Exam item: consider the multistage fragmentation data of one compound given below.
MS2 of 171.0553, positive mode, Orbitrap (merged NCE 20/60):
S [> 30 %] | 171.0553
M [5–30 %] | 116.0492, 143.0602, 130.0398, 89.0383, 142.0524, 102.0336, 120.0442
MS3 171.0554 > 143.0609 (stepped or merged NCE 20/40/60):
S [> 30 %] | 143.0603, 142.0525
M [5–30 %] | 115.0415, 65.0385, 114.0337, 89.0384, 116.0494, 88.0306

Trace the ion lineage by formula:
C10H7N2O+ -(CO)-> C9H7N2+
- What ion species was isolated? [M+H-H2O]+
- Composition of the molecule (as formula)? C10H8N2O2
- SMILES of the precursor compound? O=C(O)c1ccccc1-c1ncc[nH]1
- Record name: 2-(1H-imidazol-2-yl)benzoic acid
